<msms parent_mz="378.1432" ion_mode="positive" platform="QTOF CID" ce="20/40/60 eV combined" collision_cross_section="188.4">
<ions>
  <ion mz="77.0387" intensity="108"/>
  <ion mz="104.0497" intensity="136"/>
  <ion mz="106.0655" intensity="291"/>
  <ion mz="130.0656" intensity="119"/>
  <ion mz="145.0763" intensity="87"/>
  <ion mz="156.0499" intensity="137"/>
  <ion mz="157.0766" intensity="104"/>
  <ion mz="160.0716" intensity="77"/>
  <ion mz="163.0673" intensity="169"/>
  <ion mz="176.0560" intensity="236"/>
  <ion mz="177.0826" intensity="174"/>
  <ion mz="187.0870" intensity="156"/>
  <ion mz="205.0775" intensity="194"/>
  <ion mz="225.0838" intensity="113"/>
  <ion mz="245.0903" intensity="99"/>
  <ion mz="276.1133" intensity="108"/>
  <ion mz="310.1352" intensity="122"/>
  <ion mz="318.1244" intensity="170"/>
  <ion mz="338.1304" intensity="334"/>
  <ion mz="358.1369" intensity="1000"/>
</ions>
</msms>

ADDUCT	[M+H]+
FORMULA	C19H18F3N3O2
SMILES	C1CC(Nc2ccc(NC(C)=O)cc2C(F)(F)F)C(=O)N1c1ccccc1
